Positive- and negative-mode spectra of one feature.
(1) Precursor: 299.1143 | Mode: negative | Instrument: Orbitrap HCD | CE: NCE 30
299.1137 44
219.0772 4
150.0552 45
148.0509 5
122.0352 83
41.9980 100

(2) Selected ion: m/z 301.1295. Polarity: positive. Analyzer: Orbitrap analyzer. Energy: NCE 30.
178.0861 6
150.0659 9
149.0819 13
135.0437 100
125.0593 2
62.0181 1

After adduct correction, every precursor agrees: 300.1216 from 299.1143 as [M-H]-, 300.1222 from 301.1295 as [M+H]+.
1. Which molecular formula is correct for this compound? C15H16N4O3
2. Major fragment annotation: from the [M+H]+ precursor, 178.0861 C10H12NO2+, 150.0659 C7H8N3O+, 149.0819 C7H9N4+, 135.0437 C8H7O2+
3. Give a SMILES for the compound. COc1cccc(C(=O)NCCNC(=O)c2cnccn2)c1
